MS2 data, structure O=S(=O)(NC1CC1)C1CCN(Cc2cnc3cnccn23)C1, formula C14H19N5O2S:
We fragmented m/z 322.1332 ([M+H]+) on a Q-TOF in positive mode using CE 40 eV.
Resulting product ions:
203.0855|21 [C8H15N2O2S+]
161.0831|4 [C8H9N4+]
134.0714|4 [C7H8N3+]
132.0561|100 [C7H6N3+]
120.0561|28 [C6H6N3+]
82.0658|41 [C5H8N+]
Collision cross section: 173.1
